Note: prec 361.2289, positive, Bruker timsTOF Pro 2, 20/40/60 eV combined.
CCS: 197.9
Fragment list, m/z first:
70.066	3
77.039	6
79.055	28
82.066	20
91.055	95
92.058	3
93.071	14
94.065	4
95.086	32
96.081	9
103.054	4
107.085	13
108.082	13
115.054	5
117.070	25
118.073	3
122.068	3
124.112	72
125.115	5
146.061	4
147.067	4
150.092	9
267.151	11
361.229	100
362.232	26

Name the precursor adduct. [M+H-H2O]+. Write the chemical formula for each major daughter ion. 124.112 C8H14N+; 95.086 C7H11+; 91.055 C7H7+. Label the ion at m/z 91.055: C7H7+. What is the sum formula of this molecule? C24H30N2O2. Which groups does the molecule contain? alcohol, urea, benzene ring, piperidine. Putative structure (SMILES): c1(CC(CNC(=O)N2CCC(O)(C3CC3)CC2)c2ccccc2)ccccc1.
